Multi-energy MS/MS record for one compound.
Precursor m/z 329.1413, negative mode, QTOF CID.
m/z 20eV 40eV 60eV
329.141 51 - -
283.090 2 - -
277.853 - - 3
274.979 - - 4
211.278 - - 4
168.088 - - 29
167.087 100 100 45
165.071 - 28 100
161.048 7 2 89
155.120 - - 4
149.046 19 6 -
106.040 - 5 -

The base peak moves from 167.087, C13H11-, at the lowest energy to 165.071, C13H9-, at the highest.
1. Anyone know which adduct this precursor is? [M-H]-
2. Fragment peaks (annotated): 167.087 C13H11-, 165.071 C13H9-, 161.048 C7H5N4O-, 149.046 C6H5N4O-
3. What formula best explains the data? C20H18N4O
4. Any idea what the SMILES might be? Cc1noc2ncnc(NCC(c3ccccc3)c3ccccc3)c12
